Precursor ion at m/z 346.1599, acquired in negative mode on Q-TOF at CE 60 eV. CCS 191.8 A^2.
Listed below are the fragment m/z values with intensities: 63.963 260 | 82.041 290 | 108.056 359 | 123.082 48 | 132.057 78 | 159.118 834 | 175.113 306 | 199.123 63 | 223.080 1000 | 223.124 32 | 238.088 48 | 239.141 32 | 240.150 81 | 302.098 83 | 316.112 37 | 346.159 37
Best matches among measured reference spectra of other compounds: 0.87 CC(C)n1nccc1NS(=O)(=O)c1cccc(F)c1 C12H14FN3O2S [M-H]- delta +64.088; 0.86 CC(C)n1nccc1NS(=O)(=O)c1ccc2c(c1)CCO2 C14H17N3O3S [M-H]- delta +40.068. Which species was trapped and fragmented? [M-H]-. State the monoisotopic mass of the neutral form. 347.1667. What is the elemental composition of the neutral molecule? C18H25N3O2S. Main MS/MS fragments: 223.080 C12H15O2S-, 159.118 C12H15-, 108.056 C5H6N3-. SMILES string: CC(C)n1nccc1NS(=O)(=O)c1ccc(C2CCCCC2)cc1.
